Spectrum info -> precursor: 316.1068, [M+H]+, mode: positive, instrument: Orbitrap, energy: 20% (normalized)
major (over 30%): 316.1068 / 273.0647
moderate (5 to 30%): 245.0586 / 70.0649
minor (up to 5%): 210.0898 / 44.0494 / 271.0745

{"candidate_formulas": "C14H14ClN7 (-1.3 ppm), C9H11F2N9O2 (-2.7 ppm), C10H15FN7O2P (-4.3 ppm); 26 CHNOPSFCl formulas within 5 ppm", "formula": "C14H14ClN7", "fragments": "273.0647 C12H10ClN6+; 70.0649 C4H8N+", "smiles": "Clc1ccc(-n2nnc3c(N4CCNCC4)ncnc32)cc1"}
